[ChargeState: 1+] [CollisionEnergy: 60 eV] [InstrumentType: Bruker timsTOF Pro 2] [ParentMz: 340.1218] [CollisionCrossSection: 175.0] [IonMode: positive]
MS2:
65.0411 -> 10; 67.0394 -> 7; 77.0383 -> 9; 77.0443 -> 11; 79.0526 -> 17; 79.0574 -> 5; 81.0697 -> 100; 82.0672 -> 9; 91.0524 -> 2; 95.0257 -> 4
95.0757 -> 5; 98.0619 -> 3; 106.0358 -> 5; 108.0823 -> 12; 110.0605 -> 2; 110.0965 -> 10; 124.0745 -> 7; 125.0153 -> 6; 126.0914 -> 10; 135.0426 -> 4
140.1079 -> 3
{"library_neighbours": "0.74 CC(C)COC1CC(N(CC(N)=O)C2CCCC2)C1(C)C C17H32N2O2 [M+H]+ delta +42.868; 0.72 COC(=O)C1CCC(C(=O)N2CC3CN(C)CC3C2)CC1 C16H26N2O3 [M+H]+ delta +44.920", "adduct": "[M+H]+", "candidate_formulas": "C16H21NO5S (+1.4 ppm), C19H18ClN3O (+2.0 ppm), C18H18N3O2P (+2.5 ppm), C22H14FN3 (-7.8 ppm); 65 CHNOPSFCl formulas within 10 ppm", "formula": "C16H21NO5S", "precursor_ion": "C16H22NO5S+", "diagnostic_ions": "77.0383 = phenyl", "smiles": "Cc1ccc(S(=O)(=O)N2CCOC(C)(C3CC3)C2)cc1C(=O)O"}
